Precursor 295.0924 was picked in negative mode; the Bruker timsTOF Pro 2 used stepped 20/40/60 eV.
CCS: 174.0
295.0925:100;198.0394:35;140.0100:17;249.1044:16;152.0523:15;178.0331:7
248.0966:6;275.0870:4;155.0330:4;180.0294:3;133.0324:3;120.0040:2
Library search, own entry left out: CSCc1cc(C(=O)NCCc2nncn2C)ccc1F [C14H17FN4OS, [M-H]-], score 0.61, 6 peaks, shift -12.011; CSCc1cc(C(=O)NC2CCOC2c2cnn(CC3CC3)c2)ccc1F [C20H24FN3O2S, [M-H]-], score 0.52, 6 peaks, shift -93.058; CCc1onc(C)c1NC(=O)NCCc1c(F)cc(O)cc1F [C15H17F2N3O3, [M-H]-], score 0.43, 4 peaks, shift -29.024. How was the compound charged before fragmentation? [M-H]-. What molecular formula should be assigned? C14H17FN2O2S. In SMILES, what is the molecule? c1(CSC)cc(C(=O)NC2CC(=O)N(C)C2)ccc1F.
